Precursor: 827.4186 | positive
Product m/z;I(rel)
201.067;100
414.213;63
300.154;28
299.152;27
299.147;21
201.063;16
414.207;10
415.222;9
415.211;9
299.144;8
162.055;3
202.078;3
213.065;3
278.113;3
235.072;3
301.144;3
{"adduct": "[2M+H]+", "neutral_mass": "413.2063", "formula": "C21H27N5O4", "fragments": "299.152 C16H19N4O2+; 201.067 C11H9N2O2+", "smiles": "O=c1[nH]cc(C)n1-c1ccc(C(=O)N2CCN(CC(=O)N3CCOCC3)CC2)cc1", "instrument": "Bruker timsTOF Pro 2", "collision_energy": "60 eV"}
